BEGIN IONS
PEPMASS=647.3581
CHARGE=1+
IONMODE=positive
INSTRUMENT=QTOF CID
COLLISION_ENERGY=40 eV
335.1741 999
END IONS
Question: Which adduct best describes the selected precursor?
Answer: [2M+Na]+
Question: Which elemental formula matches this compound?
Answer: C19H24N2O2
Question: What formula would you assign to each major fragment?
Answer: 335.1741 C19H24N2NaO2+
